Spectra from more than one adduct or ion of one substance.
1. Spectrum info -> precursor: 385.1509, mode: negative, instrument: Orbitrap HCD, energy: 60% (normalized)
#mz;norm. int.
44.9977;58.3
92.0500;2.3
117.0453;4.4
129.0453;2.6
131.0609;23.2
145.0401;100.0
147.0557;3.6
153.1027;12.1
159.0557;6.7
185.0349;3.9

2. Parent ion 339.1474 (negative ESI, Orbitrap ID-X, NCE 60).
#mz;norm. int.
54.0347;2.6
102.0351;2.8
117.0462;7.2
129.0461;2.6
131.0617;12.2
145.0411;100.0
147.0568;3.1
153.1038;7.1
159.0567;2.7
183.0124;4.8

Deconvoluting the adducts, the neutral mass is 340.1527 from 385.1509 as [M+HCOO]-, 340.1547 from 339.1474 as [M-H]-.
1. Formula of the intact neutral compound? C18H20N4O3
2. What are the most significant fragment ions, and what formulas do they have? from the [M-H]- precursor, 153.1038 C8H13N2O-; 147.0568 C8H7N2O-; 145.0411 C8H5N2O-; 131.0617 C8H7N2-; 117.0462 C7H5N2-
3. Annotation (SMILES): O=C(NC1CC1)C1CCCN1C(=O)Cn1c(=O)cnc2ccccc21
